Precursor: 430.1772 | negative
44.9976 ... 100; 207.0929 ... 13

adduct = [M+HCOO]-
candidate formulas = C13H28FN5O5S (-1.4 ppm), C21H24FN3O3 (-3.0 ppm), C15H32ClN3O4S (-3.1 ppm); 40 CHNOPSFCl formulas within 5 ppm
formula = C21H24FN3O3
rdbe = 11
smiles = COc1ccc(CCNC(=O)NCC2CC(=O)N(c3ccc(F)cc3)C2)cc1
instrument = Orbitrap ID-X
collision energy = NCE 20%
